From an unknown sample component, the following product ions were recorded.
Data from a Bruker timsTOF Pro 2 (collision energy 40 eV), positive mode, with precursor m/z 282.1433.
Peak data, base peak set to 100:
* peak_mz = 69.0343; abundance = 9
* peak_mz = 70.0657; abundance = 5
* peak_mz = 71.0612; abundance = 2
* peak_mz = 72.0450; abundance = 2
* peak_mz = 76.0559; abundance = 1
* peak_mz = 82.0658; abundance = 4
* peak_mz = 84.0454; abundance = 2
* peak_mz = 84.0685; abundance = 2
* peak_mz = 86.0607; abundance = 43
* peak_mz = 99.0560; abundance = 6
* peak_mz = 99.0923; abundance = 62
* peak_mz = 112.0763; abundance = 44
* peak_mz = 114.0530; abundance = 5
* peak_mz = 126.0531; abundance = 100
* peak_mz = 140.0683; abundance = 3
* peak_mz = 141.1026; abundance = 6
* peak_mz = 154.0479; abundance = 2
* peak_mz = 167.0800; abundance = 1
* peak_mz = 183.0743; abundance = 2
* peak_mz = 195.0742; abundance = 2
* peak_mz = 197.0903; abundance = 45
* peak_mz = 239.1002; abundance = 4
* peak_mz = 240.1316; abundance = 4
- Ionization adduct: [M+H]+
- Anyone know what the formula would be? C11H18F3N3O2
- SMILES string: CC1CC(=O)NCCN1CC(=O)N(C)CC(F)(F)F
- State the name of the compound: N-methyl-2-(7-methyl-5-oxo-1,4-diazepan-1-yl)-N-(2,2,2-trifluoroethyl)acetamide
